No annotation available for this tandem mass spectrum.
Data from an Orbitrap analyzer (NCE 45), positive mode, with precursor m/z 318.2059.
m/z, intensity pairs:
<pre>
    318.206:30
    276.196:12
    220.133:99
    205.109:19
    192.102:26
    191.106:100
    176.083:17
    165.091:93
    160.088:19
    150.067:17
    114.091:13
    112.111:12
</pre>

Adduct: [M+H]+
Neutral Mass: 317.1991
Fragments: 220.133 C13H18NO2+, 192.102 C11H14NO2+, 191.106 C12H15O2+, 165.091 C10H13O2+, 160.088 C11H12O+
Formula: C19H27NO3
Rdbe: 7
Groups: ketone, methoxy, tertiary amine, benzene ring
Smiles: CCCCC1CN2CCc3cc(OC)c(OC)cc3C2CC1=O
